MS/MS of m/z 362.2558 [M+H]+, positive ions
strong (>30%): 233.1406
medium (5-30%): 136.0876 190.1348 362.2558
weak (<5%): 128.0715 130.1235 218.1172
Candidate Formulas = C19H31N5O2 (+2.1 ppm), C14H29F2N9 (-8.0 ppm), C17H30F3N5 (+8.8 ppm), C24H31N3 (-9.1 ppm); 14 CHNOPSFCl formulas within 10 ppm
Formula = C19H31N5O2
Fragments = 233.1406 C12H17N4O+, 190.1348 C11H16N3+, 136.0876 C7H10N3+
Smiles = CCc1cc(N2CCC(NC(=O)N3CCCCC3CCO)CC2)ncn1
Name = N-[1-(6-ethylpyrimidin-4-yl)piperidin-4-yl]-2-(2-hydroxyethyl)piperidine-1-carboxamide
Instrument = Bruker timsTOF Pro 2
Collision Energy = 20/40/60 eV combined
Ccs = 190.0
